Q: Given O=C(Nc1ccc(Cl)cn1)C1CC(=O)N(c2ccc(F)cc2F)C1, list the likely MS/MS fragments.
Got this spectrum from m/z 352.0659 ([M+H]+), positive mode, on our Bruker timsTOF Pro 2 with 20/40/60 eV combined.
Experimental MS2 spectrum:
strong (>30%): 142.0469 [C7H6F2N+] 165.0219 [C8H6ClN2+] 183.0326 211.0272 [C9H8ClN2O2+]
medium (5-30%): 95.0298 111.9956 129.0220 141.0223 223.0275 [C10H8ClN2O2+] 352.0666 [C16H13ClF2N3O2+]
weak (<5%): 140.0313 [C7H4F2N+] 224.0517 [C11H8F2NO2+]
Collision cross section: 178.2
